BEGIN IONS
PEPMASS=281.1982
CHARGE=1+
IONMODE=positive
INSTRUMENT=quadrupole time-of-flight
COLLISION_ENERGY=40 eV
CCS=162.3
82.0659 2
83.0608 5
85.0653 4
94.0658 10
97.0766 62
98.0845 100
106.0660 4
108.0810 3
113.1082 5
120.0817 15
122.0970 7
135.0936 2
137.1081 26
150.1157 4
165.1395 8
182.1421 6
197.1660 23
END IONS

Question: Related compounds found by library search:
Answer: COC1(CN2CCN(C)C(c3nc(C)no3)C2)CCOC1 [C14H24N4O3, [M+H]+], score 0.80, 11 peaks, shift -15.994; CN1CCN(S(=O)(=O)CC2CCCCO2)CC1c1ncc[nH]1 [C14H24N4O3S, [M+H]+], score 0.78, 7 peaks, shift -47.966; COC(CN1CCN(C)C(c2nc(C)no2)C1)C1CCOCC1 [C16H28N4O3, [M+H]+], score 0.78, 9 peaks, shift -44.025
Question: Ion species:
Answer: [M+H]+
Question: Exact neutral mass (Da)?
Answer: 280.1899
Question: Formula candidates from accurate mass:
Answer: C13H29ClN2O2 (-3.0 ppm), C14H24N4O2 (+3.6 ppm), C13H28O6 (+8.3 ppm), C11H28N4O2S (-8.5 ppm); 8 CHNOPSFCl formulas within 10 ppm
Question: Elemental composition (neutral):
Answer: C14H24N4O2
Question: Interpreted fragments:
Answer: 197.1660 C11H21N2O+; 165.1395 C10H17N2+; 137.1081 C8H13N2+; 122.0970 C8H12N+; 120.0817 C8H10N+; 98.0845 C5H10N2+; 97.0766 C5H9N2+; 94.0658 C6H8N+
Question: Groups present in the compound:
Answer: methoxy, tertiary amine, piperazine
Question: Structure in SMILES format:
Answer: Cc1noc(C2CN(CC3(OC)CCC3)CCN2C)n1
